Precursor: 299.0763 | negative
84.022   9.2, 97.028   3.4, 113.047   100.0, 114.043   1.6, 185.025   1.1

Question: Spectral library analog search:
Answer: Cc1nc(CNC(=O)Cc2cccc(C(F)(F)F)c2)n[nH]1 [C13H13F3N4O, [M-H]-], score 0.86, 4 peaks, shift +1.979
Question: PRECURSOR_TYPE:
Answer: [M-H]-
Question: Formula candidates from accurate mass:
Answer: C12H11F3N4O2 (+0.6 ppm), C11H16ClF3N2O2 (-5.5 ppm), C10H17FO9 (-6.9 ppm); 50 CHNOPSFCl formulas within 10 ppm
Question: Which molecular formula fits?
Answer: C12H11F3N4O2
Question: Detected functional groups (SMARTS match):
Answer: amide, benzene ring, trifluoromethyl
Question: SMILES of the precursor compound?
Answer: O=C(Cc1ccc(C(F)(F)F)cc1)NCc1n[nH]c(=O)[nH]1
Question: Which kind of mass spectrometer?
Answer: Bruker timsTOF Pro 2
Question: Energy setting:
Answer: 60 eV
Question: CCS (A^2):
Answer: 170.9
